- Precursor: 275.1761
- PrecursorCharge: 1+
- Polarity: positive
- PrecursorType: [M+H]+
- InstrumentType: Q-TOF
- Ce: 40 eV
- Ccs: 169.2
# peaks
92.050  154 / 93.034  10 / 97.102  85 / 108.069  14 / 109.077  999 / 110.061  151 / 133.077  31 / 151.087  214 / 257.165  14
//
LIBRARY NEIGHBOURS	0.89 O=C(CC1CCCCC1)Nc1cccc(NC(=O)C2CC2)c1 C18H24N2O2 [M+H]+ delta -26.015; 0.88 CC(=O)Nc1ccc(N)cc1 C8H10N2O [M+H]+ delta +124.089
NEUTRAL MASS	274.1681
FORMULA	C16H22N2O2
PRECURSOR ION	C16H23N2O2+
FRAGMENTS	151.087 C8H11N2O+, 110.061 C6H8NO+, 109.077 C6H9N2+, 97.102 C7H13+, 92.050 C6H6N+
SMILES	C1(CC(=O)Nc2cccc(NC(C)=O)c2)CCCCC1
